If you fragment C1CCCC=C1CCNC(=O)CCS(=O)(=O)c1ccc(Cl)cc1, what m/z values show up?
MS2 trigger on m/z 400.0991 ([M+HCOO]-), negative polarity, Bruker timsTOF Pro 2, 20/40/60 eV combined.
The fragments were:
| m/z | rel. int. | ion |
|---|---|---|
| 111.001 | 37 | C6H4Cl- |
| 174.962 | 100 | C6H4ClO2S- |
| 234.105 | 2 |  |
| 354.093 | 59 | C17H21ClNO3S- |
